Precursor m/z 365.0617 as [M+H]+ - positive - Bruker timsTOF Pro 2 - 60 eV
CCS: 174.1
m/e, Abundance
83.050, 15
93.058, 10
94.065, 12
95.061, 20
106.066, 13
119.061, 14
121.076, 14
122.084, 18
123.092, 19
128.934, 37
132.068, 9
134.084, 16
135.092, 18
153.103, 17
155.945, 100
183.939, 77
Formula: C15H17BrN4O2
Smiles: Cn1nccc1C1OCCC1CNC(=O)c1ccncc1Br
